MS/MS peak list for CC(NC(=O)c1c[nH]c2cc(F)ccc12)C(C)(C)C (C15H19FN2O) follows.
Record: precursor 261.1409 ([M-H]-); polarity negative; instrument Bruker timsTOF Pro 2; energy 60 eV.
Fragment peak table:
|peak_mz|intensity|Ion|
|-----|-----|-----|
|112.020|33|C8H2N-|
|113.027|482|C8H3N-|
|114.035|269|C8H4N-|
|133.033|628|C8H4FN-|
|134.041|999|C8H5FN-|
|159.037|70|C9H4FN2-|
|160.056|41||
